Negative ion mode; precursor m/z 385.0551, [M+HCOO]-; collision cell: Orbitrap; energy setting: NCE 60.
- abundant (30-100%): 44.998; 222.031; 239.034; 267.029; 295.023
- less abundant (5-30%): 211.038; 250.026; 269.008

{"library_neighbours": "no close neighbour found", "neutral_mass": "340.0583", "candidate_formulas": "C10H15F2N4O3PS (-0.5 ppm), C12H19ClFN2O2PS (-2.5 ppm), C14H16F4OS2 (-2.9 ppm), C16H14F2O4S (-3.5 ppm), C18H12O7 (-4.1 ppm); 61 CHNOPSFCl formulas within 5 ppm", "formula": "C18H12O7", "class": "Organoheterocyclic compounds > Benzopyrans > 1-benzopyrans", "smiles": "COc1c2c(cc3oc4cccc(O)c4c(=O)c13)OC1OC=CC21O", "name": "Austocystin I"}
